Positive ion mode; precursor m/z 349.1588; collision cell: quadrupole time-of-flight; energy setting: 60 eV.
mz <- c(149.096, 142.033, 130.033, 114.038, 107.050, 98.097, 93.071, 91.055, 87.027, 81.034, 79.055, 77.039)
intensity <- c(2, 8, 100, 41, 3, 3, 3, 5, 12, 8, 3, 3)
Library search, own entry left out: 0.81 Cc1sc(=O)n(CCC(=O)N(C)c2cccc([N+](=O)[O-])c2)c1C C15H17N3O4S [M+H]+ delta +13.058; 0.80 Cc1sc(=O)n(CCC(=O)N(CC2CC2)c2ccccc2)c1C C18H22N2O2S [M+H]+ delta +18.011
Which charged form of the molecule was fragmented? [M+H]+
Formulas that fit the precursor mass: C13H19F3N6O2 (-1.8 ppm), C18H24N2O3S (+2.2 ppm), C12H27Cl2FN4O2 (+5.8 ppm); 67 CHNOPSFCl formulas within 10 ppm
Neutral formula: C18H24N2O3S
Elucidated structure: Cc1sc(=O)n(CCC(=O)N2CCC(C)CC2c2ccco2)c1C
